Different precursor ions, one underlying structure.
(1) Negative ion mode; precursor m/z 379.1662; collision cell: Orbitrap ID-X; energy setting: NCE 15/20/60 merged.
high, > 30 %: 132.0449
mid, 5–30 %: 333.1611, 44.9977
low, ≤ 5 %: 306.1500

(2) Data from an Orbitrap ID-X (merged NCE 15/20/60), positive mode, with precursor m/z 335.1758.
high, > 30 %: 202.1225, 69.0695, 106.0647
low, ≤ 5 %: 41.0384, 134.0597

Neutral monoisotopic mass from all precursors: 334.1680 from 379.1662 as [M+HCOO]-, 334.1685 from 335.1758 as [M+H]+.
- Based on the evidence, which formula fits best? C21H22N2O2
- Note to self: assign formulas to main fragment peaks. from the [M+H]+ precursor, 202.1225 C13H16NO+, 106.0647 C7H8N+, 69.0695 C5H9+
- Structure, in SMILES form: N#CCc1ccc(OCc2cccc(NC(=O)C3CCCC3)c2)cc1
